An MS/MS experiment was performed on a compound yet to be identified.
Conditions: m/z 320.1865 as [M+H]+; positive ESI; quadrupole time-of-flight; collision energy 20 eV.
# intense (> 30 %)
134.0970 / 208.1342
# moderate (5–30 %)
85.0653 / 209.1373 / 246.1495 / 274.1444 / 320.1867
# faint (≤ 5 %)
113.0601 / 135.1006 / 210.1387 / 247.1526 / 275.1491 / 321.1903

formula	C18H25NO4
groups	ester; amide; benzene ring
smiles	O1CCC(C(=O)N(C)C(Cc2ccccc2)C(=O)OCC)CC1
